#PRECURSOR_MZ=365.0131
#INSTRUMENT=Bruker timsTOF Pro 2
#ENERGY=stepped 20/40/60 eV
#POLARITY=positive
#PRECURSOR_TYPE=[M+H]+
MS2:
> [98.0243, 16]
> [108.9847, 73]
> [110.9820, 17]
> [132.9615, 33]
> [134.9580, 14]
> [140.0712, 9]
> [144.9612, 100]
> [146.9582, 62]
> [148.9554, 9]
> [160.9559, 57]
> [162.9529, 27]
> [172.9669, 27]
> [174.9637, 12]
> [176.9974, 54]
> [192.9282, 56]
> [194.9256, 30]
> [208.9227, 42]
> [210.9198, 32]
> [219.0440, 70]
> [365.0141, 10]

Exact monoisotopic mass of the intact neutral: 364.0051. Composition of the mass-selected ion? C13H15Cl2N2O4S+. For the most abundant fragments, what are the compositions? 219.0440 C7H11N2O4S+, 208.9227 C6H3Cl2O2S+, 192.9282 C6H3Cl2OS+, 144.9612 C6H3Cl2+, 108.9847 C6H2Cl+. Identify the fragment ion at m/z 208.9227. C6H3Cl2O2S+. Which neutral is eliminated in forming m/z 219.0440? C6H4Cl2. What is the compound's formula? C13H14Cl2N2O4S. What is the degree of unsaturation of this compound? 7. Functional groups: imide; sulfonamide; benzene ring; aryl chloride. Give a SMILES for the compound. CC(C)N1C(=O)CC(NS(=O)(=O)c2c(Cl)cccc2Cl)C1=O.
